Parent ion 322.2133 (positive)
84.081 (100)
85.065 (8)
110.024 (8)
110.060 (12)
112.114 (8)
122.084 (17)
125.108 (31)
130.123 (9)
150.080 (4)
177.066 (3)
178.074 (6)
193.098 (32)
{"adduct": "[M+H]+", "candidate_formulas": "C17H27N3O3 (+2.4 ppm), C15H32NO4P (-2.7 ppm), C15H29F2N3S (+3.1 ppm), C17H27F4N (-6.0 ppm); 14 CHNOPSFCl formulas within 10 ppm", "formula": "C17H27N3O3", "precursor_ion": "C17H28N3O3+", "fragments": "193.098 C10H13N2O2+; 125.108 C7H13N2+; 84.081 C5H10N+", "smiles": "CCN(CC1CCCO1)C(=O)c1c(C)nc(C(C)(C)C)[nH]c1=O", "name": "2-tert-butyl-N-ethyl-4-methyl-6-oxo-N-[(oxolan-2-yl)methyl]-1,6-dihydropyrimidine-5-carboxamide", "instrument": "Bruker timsTOF Pro 2", "collision_energy": "60 eV", "ccs": "180.1"}
